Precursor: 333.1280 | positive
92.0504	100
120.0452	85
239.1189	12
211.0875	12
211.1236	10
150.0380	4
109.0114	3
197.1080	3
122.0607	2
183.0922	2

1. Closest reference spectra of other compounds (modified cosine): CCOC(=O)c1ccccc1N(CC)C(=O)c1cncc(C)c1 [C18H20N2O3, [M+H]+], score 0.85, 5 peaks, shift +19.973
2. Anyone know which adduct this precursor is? [M+H]+
3. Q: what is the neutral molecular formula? C17H20N2O3S
4. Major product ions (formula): 239.1189 C15H15N2O+, 211.1236 C14H15N2+, 211.0875 C13H11N2O+, 150.0380 C8H8NS+, 120.0452 C7H6NO+, 92.0504 C6H6N+
5. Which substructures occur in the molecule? amide; sulfone; benzene ring; pyridine
6. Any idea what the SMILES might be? CCN(C(=O)c1cncc(C)c1)c1ccccc1S(=O)(=O)CC
7. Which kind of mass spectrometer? Bruker timsTOF Pro 2
8. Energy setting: 40 eV
9. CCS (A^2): 171.5
